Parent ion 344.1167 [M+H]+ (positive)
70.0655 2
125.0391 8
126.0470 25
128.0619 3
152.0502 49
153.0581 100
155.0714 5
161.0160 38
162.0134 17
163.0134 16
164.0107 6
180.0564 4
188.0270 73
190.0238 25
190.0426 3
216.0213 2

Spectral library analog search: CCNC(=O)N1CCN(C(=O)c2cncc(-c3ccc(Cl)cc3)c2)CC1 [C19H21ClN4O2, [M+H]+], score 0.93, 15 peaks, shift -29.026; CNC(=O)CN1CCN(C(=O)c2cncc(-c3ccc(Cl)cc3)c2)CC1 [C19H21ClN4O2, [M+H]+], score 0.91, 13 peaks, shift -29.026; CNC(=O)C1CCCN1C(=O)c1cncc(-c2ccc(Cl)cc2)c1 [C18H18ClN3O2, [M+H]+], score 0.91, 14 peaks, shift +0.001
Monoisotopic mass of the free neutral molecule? 343.1088
Formula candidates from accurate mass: C15H19ClFN3O3 (-1.4 ppm), C18H18ClN3O2 (+1.9 ppm), C15H22ClN3O2S (-7.9 ppm), C23H18ClN (-9.8 ppm); 70 CHNOPSFCl formulas within 10 ppm
Neutral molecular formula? C18H18ClN3O2
Q: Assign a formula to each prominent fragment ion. 190.0426 C11H9ClN+; 188.0270 C11H7ClN+; 153.0581 C11H7N+; 152.0502 C11H6N+
Q: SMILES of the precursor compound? CC(=O)NC1CCN(C(=O)c2cncc(-c3ccc(Cl)cc3)c2)C1
Which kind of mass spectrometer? Bruker timsTOF Pro 2
Energy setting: 60 eV
Collision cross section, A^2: 186.5
